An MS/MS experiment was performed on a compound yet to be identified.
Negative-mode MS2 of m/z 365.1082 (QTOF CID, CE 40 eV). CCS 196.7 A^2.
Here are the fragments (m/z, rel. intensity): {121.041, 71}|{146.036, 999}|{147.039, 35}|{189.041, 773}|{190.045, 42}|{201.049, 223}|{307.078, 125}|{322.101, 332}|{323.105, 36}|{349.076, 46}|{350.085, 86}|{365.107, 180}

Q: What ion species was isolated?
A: [M-H]-
Q: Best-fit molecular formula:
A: C19H18N4O2S
Q: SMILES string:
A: CC(C)c1sc(NC(=O)c2ccc(C(N)=O)nc2)nc1-c1ccccc1
